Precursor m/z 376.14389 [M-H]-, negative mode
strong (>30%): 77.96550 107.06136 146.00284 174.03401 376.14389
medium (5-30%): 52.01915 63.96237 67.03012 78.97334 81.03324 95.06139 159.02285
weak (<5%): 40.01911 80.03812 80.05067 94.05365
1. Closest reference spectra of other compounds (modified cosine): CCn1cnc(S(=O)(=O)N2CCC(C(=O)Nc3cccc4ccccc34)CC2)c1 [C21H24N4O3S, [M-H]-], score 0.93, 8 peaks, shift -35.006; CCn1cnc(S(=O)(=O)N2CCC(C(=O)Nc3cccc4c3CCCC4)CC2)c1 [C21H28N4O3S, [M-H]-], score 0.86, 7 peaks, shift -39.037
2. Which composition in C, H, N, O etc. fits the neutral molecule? C17H23N5O3S
3. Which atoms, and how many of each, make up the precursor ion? C17H22N5O3S-
4. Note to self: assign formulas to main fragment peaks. 174.03401 C5H8N3O2S-, 107.06136 C6H7N2-, 77.96550 NO2S-
5. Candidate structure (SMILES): c1(NC(=O)C2CCN(S(=O)(=O)c3cn(CC)cn3)CC2)ncccc1C
6. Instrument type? Orbitrap ID-X, MSn scans merged into one pseudo-MS2
7. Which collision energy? stepped or merged NCE 20/40/45/60
